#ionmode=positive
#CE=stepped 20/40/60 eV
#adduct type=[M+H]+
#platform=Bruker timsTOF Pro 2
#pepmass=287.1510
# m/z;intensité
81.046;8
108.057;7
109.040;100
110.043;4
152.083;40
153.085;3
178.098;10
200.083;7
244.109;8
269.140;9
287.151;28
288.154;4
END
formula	C15H18N4O2
groups	amide, phenol, aniline nitrogen, benzene ring, piperazine, imidazole
smiles	Cn1cnc(C(=O)N2CCN(c3ccccc3O)CC2)c1
